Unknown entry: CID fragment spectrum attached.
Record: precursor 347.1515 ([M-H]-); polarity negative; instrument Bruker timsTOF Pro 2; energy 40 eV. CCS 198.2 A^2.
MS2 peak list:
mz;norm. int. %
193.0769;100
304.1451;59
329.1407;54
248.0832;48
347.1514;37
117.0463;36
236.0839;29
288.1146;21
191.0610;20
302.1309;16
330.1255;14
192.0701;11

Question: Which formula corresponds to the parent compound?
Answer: C20H20N4O2
Question: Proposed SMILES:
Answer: N#Cc1ccc(Nc2cccc(C(=O)N3CCC(CC(N)=O)C3)c2)cc1
